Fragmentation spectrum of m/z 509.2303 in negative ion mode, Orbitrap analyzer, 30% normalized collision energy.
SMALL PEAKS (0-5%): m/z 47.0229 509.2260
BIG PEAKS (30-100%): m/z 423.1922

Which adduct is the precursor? [M-H]-. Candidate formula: C29H30N6O3. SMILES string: n1c(-c2ccc3nc(-c4cccc(OCCCC(=O)O)c4)[nH]c3c2)[nH]c2cc(N3CCN(C)CC3)ccc12.
